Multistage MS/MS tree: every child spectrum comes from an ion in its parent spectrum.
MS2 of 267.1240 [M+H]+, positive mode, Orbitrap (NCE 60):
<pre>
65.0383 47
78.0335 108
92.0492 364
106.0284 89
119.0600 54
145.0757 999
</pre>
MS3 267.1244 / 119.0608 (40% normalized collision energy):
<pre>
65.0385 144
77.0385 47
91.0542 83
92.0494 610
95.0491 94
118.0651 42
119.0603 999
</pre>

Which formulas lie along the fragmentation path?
C15H15N4O+, minus C8H8N2O gives C7H7N2+
Which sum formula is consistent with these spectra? C15H14N4O
Give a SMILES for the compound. CC(NC(=O)c1cccnc1)c1nc2ccccc2[nH]1
Substance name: N-[1-(1H-benzimidazol-2-yl)ethyl]pyridine-3-carboxamide
